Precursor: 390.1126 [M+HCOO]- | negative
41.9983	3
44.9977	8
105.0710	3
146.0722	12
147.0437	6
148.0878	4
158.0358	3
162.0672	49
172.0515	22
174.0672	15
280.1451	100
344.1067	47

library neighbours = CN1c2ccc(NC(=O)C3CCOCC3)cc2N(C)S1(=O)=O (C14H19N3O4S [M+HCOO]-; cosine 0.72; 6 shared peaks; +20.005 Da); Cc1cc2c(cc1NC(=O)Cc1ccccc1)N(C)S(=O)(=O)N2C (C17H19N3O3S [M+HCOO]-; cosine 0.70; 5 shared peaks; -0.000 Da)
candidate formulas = C17H19N3O3S (-0.9 ppm), C9H23N5O5S2 (+1.0 ppm), C11H18F3N3O6 (-1.1 ppm), C15H13F2N7O (-1.6 ppm), C10H22ClFN5O3P (+3.2 ppm); 36 CHNOPSFCl formulas within 5 ppm
formula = C17H19N3O3S
fragments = 344.1067 C17H18N3O3S-; 280.1451 C17H18N3O-; 174.0672 C9H8N3O-; 148.0878 C8H10N3-; 146.0722 C8H8N3-
neutral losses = CH2O2 (formic acid from the adduct) to 344.1067
diagnostic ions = 41.9983 = cyanate
smiles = CC(C(=O)Nc1ccc2c(c1)N(C)S(=O)(=O)N2C)c1ccccc1
instrument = Orbitrap ID-X, MSn scans merged into one pseudo-MS2
collision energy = NCE 15/20/40/60 merged
